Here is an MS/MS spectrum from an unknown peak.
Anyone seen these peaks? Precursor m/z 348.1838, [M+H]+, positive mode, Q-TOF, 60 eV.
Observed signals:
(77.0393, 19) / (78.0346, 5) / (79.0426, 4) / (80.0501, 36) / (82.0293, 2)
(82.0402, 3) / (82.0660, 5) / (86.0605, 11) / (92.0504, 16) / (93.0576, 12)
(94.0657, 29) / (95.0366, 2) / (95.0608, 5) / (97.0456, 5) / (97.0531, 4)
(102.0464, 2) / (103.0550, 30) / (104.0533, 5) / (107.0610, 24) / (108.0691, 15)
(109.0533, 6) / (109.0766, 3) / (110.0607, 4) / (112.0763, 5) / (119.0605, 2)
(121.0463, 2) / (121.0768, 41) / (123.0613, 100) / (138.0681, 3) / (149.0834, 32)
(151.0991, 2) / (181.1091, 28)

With [M+H]+ as the ion type, we get M = 348.1838 - 1.0073 = 347.1765.
Formula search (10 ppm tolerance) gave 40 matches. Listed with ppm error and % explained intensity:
C14H23F2N5O3 -1.1 ppm, 100%
C17H22FN5O2 +2.2 ppm, 100%
C17H25N5OS -4.2 ppm, 100%
C12H25N7O3S +7.4 ppm, 100%
Coverage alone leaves C17H22FN5O2 and C14H23F2N5O3 tied. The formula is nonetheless C17H22FN5O2 (+2.2 ppm, RDBE 9).
Main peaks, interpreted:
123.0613 C8H8F+, loss of C9H15N5O2
112.0763 C6H10NO+, loss of C11H13FN4O
97.0456 C6H6F+, loss of C11H17N5O2
95.0608 C5H7N2+, loss of C12H16FN3O2
86.0605 C4H8NO+, loss of C13H15FN4O
82.0660 C5H8N+, loss of C12H15FN4O2
82.0402 C3H4N3+, loss of C14H19FN2O2
Hit: N-[(3-fluoro-4-methylphenyl)methyl]-2-[(3S,4S)-3-methoxy-4-(1H-1,2,3-triazol-4-yl)pyrrolidin-1-yl]acetamide, C17H22FN5O2, COC1CN(CC(=O)NCc2ccc(C)c(F)c2)CC1c1c[nH]nn1
